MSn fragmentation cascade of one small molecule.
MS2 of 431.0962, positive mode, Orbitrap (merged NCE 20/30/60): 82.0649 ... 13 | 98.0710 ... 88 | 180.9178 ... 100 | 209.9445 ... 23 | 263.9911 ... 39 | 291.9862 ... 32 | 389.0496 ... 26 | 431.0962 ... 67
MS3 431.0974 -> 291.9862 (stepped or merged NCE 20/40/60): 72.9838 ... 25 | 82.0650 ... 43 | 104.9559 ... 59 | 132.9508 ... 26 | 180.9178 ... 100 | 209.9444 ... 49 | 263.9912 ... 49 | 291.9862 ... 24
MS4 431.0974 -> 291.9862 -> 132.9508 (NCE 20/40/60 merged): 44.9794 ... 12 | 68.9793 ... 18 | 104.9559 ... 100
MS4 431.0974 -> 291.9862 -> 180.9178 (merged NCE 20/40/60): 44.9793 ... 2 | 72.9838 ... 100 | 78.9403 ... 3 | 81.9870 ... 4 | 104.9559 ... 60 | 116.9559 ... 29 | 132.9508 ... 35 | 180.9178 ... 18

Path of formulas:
C17H24ClN4O3S2+ -(C7H13N3)-> C10H11ClNO3S2+ -(C6H9NO)-> C4H2ClO2S2+
Ion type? [M+H]+. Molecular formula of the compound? C17H23ClN4O3S2. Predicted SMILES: Cc1cc(NC(=O)C2CCN(S(=O)(=O)c3ccc(Cl)s3)CC2)n(C(C)C)n1.
